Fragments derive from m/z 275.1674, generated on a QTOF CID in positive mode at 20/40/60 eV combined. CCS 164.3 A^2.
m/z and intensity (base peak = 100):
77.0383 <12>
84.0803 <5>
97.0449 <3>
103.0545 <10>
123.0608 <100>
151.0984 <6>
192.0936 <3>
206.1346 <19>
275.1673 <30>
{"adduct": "[M+H]+", "formula": "C15H19FN4", "smiles": "Cc1cc(CN2CCCCC2c2nnc[nH]2)ccc1F"}
